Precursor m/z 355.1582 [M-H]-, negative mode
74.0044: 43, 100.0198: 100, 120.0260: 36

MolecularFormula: C19H21FN4O2
Give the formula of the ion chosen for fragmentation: C19H20FN4O2-
Note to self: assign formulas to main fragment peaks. 120.0260 C7H3FN-, 100.0198 C7H2N-
Functional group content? amide, nitrile, benzene ring, pyrazole, aryl fluoride
What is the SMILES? CCn1cc(C2OCCCC2CNC(=O)c2ccc(F)c(C#N)c2)cn1
Which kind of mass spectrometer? Bruker timsTOF Pro 2
Energy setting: 60 eV
Collision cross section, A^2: 188.6
